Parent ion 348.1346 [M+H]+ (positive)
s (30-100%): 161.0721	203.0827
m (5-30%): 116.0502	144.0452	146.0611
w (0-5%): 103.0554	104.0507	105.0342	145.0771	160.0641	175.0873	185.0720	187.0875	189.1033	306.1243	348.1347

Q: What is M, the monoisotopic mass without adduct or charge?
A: 347.1270
Q: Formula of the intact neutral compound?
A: C20H17N3O3
Q: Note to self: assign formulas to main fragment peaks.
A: 203.0827 C11H11N2O2+; 175.0873 C10H11N2O+; 161.0721 C9H9N2O+; 160.0641 C9H8N2O+; 146.0611 C9H8NO+; 144.0452 C9H6NO+; 116.0502 C8H6N+; 103.0554 C8H7+
Q: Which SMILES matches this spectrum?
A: CN1C(=O)CCc2cc(NC(=O)c3cc(-c4ccccc4)no3)ccc21
Q: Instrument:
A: Bruker timsTOF Pro 2
Q: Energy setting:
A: 40 eV
Q: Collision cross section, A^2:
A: 196.3
